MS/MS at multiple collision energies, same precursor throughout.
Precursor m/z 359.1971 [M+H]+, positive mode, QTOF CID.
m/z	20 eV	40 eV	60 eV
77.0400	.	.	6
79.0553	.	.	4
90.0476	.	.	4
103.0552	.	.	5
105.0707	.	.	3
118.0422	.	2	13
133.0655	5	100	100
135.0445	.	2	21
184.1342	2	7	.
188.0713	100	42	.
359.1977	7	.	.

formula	C20H26N2O4
smiles	C1CN(Cc2ncc(-c3ccc(OC)cc3)o2)CC2(CCOCC2)CO1
name	11-{[5-(4-methoxyphenyl)-1,3-oxazol-2-yl]methyl}-3,8-dioxa-11-azaspiro[5.6]dodecane
